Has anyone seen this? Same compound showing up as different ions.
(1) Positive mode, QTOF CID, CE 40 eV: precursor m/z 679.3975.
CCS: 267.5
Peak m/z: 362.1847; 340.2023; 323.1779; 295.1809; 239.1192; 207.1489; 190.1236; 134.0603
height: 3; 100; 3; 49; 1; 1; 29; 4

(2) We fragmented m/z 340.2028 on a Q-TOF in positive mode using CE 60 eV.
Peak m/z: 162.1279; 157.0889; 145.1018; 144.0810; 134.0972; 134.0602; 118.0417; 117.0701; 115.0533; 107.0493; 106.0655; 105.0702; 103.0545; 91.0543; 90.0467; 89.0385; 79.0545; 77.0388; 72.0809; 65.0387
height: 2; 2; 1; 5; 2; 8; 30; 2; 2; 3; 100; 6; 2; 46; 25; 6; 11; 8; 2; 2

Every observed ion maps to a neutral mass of 339.1951 from 679.3975 as [2M+H]+; 339.1955 from 340.2028 as [M+H]+.
{"formula": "C20H25N3O2", "fragments": "from the [2M+H]+ precursor, 340.2023 C20H26N3O2+; 295.1809 C19H23N2O+; 190.1236 C12H16NO+; 134.0603 C8H8NO+", "smiles": "CCC(C)NC(=O)c1ccc(CNC(C(N)=O)c2ccccc2)cc1"}
